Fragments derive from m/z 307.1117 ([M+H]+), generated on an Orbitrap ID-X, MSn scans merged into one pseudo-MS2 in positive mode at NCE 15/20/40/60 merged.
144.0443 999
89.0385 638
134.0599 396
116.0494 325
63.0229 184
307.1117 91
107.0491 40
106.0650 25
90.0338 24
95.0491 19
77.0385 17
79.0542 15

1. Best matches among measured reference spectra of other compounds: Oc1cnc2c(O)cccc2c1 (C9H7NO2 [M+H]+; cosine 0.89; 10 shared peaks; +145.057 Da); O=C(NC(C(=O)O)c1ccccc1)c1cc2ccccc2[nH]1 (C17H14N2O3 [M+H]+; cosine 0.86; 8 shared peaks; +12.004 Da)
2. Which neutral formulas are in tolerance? C11H21ClF2O5 (-0.4 ppm), C10H21F3N2OS2 (-1.0 ppm), C15H18N2O3S (+2.0 ppm), C14H23ClO3S (-4.0 ppm); 27 CHNOPSFCl formulas within 5 ppm
3. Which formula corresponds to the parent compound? C15H18N2O3S
4. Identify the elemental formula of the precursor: C15H19N2O3S+
5. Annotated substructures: amide, sulfone, benzene ring, indole, piperidine
6. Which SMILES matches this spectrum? CS(=O)(=O)C1CCCN(C(=O)c2ccc3cc[nH]c3c2)C1
